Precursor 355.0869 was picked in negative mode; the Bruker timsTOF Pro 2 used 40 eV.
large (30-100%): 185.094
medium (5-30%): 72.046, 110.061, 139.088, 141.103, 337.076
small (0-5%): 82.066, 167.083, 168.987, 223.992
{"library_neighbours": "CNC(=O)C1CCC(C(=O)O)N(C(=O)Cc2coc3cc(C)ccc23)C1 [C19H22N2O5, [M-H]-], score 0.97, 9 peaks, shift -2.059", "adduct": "[M-H]-", "formula": "C16H18ClFN2O4", "rdbe": "8", "smiles": "CNC(=O)C1CCC(C(=O)O)N(C(=O)Cc2ccc(Cl)c(F)c2)C1"}
